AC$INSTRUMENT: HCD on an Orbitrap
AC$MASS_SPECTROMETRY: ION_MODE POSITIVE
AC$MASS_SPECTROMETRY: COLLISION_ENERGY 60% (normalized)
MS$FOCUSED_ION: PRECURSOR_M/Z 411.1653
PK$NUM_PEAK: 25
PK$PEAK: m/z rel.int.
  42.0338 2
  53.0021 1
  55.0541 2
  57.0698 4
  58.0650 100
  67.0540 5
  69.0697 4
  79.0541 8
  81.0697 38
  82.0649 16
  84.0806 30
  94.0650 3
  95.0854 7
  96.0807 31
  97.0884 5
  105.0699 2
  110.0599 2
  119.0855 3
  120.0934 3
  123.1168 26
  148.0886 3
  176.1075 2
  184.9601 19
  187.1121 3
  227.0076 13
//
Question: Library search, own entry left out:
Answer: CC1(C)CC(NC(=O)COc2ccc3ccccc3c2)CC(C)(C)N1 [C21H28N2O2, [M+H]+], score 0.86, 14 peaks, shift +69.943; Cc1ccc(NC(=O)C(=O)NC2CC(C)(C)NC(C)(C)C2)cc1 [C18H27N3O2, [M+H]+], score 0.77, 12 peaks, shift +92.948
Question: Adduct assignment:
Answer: [M+H]+
Question: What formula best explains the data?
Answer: C20H31BrN2O2
Question: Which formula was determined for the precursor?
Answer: C20H32BrN2O2+
Question: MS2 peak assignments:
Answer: 96.0807 C6H10N+, 81.0697 C6H9+, 58.0650 C3H8N+
Question: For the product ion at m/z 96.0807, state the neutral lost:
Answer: C14H22BrNO2
Question: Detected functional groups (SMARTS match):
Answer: amide; secondary amine; benzene ring; piperidine; aryl bromide
Question: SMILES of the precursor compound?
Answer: N(C(=O)COc1ccc(C(C)C)cc1Br)C1CC(C)(C)NC(C)(C)C1
